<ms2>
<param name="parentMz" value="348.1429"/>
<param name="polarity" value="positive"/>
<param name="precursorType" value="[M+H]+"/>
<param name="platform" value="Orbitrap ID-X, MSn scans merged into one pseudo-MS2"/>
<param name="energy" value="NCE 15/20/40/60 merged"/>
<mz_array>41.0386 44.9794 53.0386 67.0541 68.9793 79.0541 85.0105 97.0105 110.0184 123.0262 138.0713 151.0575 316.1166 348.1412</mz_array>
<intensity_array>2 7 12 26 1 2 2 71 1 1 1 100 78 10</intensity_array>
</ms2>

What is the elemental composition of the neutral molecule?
C19H22FNO2S
MS2 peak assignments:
316.1166 C18H19FNOS+, 151.0575 C9H11S+, 97.0105 C5H5S+, 67.0541 C5H7+, 53.0386 C4H5+
Which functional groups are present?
amide, methoxy, benzene ring, thiophene, aryl fluoride
Report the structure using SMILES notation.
c1(F)cccc(C(CNC(=O)C2(c3cccs3)CCCC2)OC)c1
